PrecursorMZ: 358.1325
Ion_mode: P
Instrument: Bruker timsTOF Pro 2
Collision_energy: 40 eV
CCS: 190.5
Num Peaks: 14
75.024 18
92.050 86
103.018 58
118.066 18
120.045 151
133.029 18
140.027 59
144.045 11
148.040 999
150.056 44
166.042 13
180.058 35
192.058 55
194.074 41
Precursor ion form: [M+H]+
Determine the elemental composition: C19H20ClN3O2
Write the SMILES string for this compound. c1cc(C(N)=O)cc(C(=O)NCC2CCN(c3ccc(Cl)cc3)C2)c1
